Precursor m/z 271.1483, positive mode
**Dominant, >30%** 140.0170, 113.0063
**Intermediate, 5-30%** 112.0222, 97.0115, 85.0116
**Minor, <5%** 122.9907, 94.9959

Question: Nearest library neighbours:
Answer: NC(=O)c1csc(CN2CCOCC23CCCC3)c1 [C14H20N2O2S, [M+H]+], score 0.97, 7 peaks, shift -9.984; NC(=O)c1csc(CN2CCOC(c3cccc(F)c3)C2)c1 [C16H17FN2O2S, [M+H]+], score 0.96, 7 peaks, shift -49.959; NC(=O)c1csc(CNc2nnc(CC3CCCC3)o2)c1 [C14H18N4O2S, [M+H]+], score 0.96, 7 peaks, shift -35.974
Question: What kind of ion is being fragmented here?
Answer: [M+H]+
Question: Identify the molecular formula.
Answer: C13H22N2O2S
Question: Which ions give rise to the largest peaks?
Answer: 140.0170 C6H6NOS+; 113.0063 C5H5OS+; 112.0222 C5H6NS+; 97.0115 C5H5S+; 85.0116 C4H5S+
Question: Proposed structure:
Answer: CC(C)C(NCc1cc(C(N)=O)cs1)C(C)(C)O
Question: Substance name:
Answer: 5-({[(3S)-2-hydroxy-2,4-dimethylpentan-3-yl]amino}methyl)thiophene-3-carboxamide
Question: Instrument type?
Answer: Bruker timsTOF Pro 2
Question: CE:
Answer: 40 eV
Question: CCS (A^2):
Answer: 167.5
